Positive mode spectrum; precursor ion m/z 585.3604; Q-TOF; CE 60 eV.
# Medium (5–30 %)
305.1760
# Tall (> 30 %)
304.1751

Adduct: [2M+Na]+
Formula: C13H23N5O2
Smiles: CCn1nc(C)c(CNC(=O)N2CCCOCC2C)n1
